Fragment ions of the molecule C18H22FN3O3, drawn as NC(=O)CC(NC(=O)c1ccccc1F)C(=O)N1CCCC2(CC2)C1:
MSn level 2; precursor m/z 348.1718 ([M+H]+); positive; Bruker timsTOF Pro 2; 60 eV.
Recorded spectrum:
67.054/7; 75.022/4; 93.070/4; 95.029/25; 95.086/14; 110.024/2; 112.113/9; 123.024/100
Collision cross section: 180.8
